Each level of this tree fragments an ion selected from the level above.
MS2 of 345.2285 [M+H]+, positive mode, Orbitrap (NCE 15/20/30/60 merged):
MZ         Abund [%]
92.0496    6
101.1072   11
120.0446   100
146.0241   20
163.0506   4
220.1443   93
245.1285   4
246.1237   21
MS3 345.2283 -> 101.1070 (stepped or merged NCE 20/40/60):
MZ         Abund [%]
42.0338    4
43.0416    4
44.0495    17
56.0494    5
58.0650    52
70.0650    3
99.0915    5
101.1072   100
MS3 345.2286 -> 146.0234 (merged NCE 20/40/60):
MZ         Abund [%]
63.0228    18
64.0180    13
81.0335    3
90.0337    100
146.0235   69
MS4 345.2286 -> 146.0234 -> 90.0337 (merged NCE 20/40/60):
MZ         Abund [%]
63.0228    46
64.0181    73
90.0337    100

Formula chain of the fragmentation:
C19H29N4O2+ -(C14H16N2O2)-> C5H13N2+
C19H29N4O2+ -(C11H25N3)-> C8H4NO2+ -(C2O2)-> C6H4N+
MolecularFormula: C19H28N4O2. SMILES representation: C1CCCCC1NC(=O)Nc1ccccc1C(=O)N1CCN(C)CC1.
